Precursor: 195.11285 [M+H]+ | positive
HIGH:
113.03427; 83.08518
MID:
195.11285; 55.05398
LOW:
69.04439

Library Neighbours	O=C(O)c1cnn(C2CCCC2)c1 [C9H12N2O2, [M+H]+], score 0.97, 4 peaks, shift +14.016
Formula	C10H14N2O2
Fragments	113.03427 C4H5N2O2+; 83.08518 C6H11+; 55.05398 C4H7+
Smiles	O=C(O)c1cnn(C2CCCCC2)c1
Instrument	Orbitrap ID-X
Collision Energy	NCE 20%
